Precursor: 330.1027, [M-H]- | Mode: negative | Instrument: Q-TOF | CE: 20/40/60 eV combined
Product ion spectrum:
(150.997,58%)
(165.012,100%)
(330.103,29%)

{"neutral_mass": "331.1103", "candidate_formulas": "C15H17N5O2S (-1.0 ppm), C13H16F3N5S (+6.4 ppm), C10H14F5N5O2 (+9.7 ppm), C14H18FNO7 (+9.8 ppm); 57 CHNOPSFCl formulas within 10 ppm", "formula": "C15H17N5O2S", "rdbe": "10", "smiles": "Cc1c(C(C)NC(=O)Cn2cnc3sccc3c2=O)cnn1C", "name": "N-[1-(1,5-dimethyl-1H-pyrazol-4-yl)ethyl]-2-{4-oxo-3H,4H-thieno[2,3-d]pyrimidin-3-yl}acetamide"}
